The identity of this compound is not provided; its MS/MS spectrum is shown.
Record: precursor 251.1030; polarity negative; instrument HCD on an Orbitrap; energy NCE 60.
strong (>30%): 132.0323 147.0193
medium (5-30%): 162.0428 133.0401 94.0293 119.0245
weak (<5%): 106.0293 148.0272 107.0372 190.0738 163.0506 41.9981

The [M-H]- assignment implies a neutral mass of 251.1030 + 1.0073 = 252.1103 Da.
5 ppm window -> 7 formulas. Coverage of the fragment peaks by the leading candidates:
C7H17ClN6O2 +0.5 ppm, 1%
C10H18F2N2OS -2.0 ppm, 5%
C13H17FN2S +2.5 ppm, 0%
C12H16N2O4 -2.9 ppm, 100%
The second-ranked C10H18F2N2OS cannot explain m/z 147.0193, whereas C12H16N2O4 assigns it as C7H3N2O2-.
Most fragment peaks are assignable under C12H16N2O4, so it is kept (-2.9 ppm, RDBE 6).
Can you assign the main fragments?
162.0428 C8H6N2O2-, loss of C4H9O2
148.0272 C7H4N2O2-, loss of C5H11O2
147.0193 C7H3N2O2-, loss of C5H12O2
133.0401 C7H5N2O-, loss of C5H10O3
132.0323 C7H4N2O-, loss of C5H11O3
119.0245 C6H3N2O-, loss of C6H12O3
107.0372 C6H5NO-, loss of C6H10NO3
106.0293 C6H4NO-, loss of C6H11NO3
94.0293 C5H4NO-, loss of C7H11NO3
Structural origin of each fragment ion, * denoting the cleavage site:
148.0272 *N(*)C(=O)c1cccnc1OC
147.0193 *N(*)C(=O)c1cccnc1OC
107.0372 *c1cccnc1OC
106.0293 *c1cccnc1OC
So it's CCCN(CC(=O)O)C(=O)c1cccnc1OC, which fits C12H16N2O4.
